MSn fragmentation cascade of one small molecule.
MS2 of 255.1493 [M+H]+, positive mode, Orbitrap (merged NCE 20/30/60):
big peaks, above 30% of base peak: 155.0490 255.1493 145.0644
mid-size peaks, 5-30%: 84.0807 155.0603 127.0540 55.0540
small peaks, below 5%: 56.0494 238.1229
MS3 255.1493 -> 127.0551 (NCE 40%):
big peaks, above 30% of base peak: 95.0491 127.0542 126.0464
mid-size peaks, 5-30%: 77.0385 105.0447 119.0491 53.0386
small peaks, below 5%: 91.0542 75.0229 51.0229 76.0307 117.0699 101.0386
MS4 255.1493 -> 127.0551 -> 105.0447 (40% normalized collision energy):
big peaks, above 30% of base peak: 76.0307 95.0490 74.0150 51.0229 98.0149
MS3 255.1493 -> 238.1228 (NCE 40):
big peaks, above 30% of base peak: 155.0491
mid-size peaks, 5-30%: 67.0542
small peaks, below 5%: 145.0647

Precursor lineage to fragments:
C16H19N2O+ -(C6H12N2O)-> C10H7+
C16H19N2O+ -(H3N)-> C16H16NO+
Question: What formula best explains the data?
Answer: C16H18N2O
Question: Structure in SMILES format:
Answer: O=C(NC1CCNCC1)c1ccc2ccccc2c1
